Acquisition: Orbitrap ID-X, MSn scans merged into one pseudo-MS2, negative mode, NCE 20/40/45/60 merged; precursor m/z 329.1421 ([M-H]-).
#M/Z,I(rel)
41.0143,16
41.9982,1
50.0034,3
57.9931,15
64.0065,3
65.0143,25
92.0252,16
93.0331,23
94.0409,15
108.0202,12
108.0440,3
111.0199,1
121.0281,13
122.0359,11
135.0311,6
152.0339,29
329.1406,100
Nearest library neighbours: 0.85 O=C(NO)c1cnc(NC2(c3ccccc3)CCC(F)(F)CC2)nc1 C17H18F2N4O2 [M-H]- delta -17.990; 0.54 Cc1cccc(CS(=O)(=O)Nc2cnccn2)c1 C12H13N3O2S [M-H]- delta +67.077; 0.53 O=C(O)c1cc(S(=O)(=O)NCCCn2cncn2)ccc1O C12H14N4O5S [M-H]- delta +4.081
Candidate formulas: C17H19FN4O2 (+0.5 ppm), C10H27N4O4PS (+0.9 ppm), C9H23FN6O4S (+2.5 ppm); 23 CHNOPSFCl formulas within 5 ppm
What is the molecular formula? C17H19FN4O2
Formula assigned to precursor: C17H18FN4O2-
Which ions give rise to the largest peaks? 152.0339 C5H4N4O2-, 94.0409 C4H4N3-, 93.0331 C4H3N3-, 92.0252 C4H2N3-, 57.9931 CNO2-
Please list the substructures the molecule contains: amide; benzene ring; pyrimidine; aryl fluoride
Proposed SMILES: O=C(NO)c1cnc(NC2(c3cccc(F)c3)CCCCC2)nc1
